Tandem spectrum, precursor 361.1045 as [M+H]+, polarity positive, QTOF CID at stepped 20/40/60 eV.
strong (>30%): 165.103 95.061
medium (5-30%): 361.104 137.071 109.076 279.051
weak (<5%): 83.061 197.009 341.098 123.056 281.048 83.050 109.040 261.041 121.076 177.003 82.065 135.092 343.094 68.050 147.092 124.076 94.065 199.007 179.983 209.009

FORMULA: C15H16ClF3N4O
SMILES: Clc1cc(C(F)(F)F)cnc1NC1CCCOC1c1cnn(C)c1
